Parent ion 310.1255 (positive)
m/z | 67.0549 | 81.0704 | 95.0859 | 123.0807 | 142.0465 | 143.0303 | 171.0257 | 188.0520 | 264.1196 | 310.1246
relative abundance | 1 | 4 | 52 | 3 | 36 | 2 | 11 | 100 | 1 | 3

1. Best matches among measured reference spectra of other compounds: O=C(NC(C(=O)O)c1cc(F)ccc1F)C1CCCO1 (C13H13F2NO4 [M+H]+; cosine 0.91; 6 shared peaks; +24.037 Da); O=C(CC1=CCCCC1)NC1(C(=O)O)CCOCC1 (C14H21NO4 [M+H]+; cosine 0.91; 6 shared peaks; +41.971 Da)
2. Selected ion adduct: [M+H]+
3. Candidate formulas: C9H17F2N7OS (-0.4 ppm), C16H17F2NO3 (+1.9 ppm), C9H20N5O5P (-6.4 ppm); 34 CHNOPSFCl formulas within 10 ppm
4. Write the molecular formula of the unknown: C16H17F2NO3
5. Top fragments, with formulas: 188.0520 C8H8F2NO2+, 142.0465 C7H6F2N+, 95.0859 C7H11+
6. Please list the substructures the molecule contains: carboxylic acid, amide, benzene ring, aryl fluoride
7. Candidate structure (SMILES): O=C(CC1=CCCCC1)NC(C(=O)O)c1cc(F)ccc1F
8. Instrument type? Bruker timsTOF Pro 2
9. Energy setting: 20 eV
10. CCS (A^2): 171.3
